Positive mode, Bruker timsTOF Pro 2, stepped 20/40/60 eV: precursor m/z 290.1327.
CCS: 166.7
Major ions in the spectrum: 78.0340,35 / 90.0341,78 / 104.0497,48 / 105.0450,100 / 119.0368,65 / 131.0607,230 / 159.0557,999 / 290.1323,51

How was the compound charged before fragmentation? [M+H]+. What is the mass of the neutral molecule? 289.1249. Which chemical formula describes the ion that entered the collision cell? C15H20N3OS+. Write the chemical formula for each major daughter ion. 159.0557 C9H7N2O+; 131.0607 C8H7N2+; 78.0340 C5H4N+. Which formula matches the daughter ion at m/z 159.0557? C9H7N2O+. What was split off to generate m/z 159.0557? C6H13NS. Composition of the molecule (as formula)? C15H19N3OS. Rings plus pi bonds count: 8. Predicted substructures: amide, thioether, pyridine, imidazole. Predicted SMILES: CC1(C)CN(C(=O)c2nc(C)n3ccccc23)CCS1.
